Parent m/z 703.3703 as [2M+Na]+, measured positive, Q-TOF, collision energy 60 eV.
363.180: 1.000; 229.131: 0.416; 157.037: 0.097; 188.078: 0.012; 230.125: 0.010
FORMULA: C19H24N4O2
FRAGMENTS: 363.180 C19H24N4NaO2+, 229.131 C12H18N2NaO+, 157.037 C7H6N2NaO+
SMILES: CCN1CC(CN(C)C(=O)NCc2ccccn2)Oc2ccccc21
